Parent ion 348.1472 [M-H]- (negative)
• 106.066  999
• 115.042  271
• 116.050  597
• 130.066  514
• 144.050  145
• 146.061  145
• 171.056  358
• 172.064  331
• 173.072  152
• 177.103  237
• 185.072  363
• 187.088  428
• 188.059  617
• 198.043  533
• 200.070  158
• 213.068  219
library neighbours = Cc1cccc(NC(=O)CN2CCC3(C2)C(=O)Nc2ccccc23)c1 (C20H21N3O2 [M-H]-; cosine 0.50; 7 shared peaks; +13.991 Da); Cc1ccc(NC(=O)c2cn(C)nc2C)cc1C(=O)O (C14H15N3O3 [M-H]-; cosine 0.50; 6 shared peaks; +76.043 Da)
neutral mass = 349.1539
candidate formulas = C19H19N5O2 (+1.7 ppm), C9H26ClFN7O2P (-3.8 ppm), C15H27NO6S (-4.1 ppm); 55 CHNOPSFCl formulas within 10 ppm
formula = C19H19N5O2
rdbe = 13
smiles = Cc1ccc(NC(=O)CN(C)C(=O)c2cccc(-n3ccnn3)c2)cc1
name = 2-{N-methyl-1-[3-(1H-1,2,3-triazol-1-yl)phenyl]formamido}-N-(4-methylphenyl)acetamide
instrument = Bruker timsTOF Pro 2
collision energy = 40 eV
ccs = 183.8
